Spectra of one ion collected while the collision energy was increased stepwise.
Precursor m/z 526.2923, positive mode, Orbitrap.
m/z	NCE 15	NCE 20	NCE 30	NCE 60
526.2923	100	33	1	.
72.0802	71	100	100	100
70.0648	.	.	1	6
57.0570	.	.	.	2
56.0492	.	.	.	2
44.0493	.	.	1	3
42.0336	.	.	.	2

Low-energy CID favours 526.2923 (C30H36N7O2+), whereas high-energy CID favours 72.0802 (C4H10N+).
{"adduct": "[M+H]+", "formula": "C30H35N7O2", "smiles": "C=CC(=O)Nc1cc(Nc2nccc(-c3cn(C4CC4)c4ccccc34)n2)c(OC)cc1N(C)CCN(C)C", "name": "Almonertinib"}
